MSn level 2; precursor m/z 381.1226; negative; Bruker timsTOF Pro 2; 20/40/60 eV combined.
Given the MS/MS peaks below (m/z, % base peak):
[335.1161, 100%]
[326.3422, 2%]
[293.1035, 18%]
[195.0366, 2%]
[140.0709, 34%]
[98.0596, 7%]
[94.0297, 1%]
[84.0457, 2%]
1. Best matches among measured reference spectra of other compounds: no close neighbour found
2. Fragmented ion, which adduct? [M+HCOO]-
3. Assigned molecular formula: C17H21ClN2O3
4. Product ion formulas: 335.1161 C17H20ClN2O3-; 293.1035 C15H18ClN2O2-; 140.0709 C7H10NO2-; 98.0596 C5H8NO-
5. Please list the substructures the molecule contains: amide, alcohol, benzene ring, piperidine, aryl chloride
6. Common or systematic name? 1-[3-(6-chloro-1,2,3,4-tetrahydroisoquinoline-2-carbonyl)-3-hydroxypiperidin-1-yl]ethan-1-one
7. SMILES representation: CC(=O)N1CCCC(O)(C(=O)N2CCc3cc(Cl)ccc3C2)C1
